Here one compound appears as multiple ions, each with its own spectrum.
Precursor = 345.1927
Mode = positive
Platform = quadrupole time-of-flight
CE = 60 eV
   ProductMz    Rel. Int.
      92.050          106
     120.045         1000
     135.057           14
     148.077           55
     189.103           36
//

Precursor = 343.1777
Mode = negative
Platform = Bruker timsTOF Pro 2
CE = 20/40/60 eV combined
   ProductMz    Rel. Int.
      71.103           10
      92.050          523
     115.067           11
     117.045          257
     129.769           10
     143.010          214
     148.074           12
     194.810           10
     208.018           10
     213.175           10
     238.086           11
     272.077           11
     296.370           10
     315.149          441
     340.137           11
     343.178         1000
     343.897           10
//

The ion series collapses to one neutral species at 344.1854 from 345.1927 as [M+H]+; 344.1850 from 343.1777 as [M-H]-.
1. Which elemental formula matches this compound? C18H24N4O3
2. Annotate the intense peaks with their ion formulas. from the [M+H]+ precursor, 189.103 C11H13N2O+, 148.077 C9H10NO+, 120.045 C7H6NO+, 92.050 C6H6N+
3. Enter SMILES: CCn1cc(OC2COCC2NC(=O)c2cc[nH]c2C2CCC2)cn1
